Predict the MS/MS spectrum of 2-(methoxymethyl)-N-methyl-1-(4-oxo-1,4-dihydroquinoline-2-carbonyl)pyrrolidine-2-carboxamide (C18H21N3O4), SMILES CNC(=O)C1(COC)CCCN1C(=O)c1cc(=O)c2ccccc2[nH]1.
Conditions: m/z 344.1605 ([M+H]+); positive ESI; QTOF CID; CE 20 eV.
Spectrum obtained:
peak_mz,I(rel) %
285.1236,100.0
313.1182,20.8
344.1604,17.7
326.1501,15.6
312.1344,14.7
114.0921,13.6
